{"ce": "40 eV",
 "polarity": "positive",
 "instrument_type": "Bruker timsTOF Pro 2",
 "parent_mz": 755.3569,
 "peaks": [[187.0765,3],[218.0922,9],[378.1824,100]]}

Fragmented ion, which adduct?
[2M+H]+
Any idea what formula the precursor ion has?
C44H47N6O6+
Note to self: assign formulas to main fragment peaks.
378.1824 C22H24N3O3+; 218.0922 C11H12N3O2+; 187.0765 C12H11O2+
Which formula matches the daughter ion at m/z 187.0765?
C12H11O2+
MolecularFormula:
C22H23N3O3
Anyone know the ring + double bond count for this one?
13
Predicted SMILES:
Cc1ccc(C)c2c(C)c(C(=O)NC3CCCN(c4cccnc4)C3=O)oc12
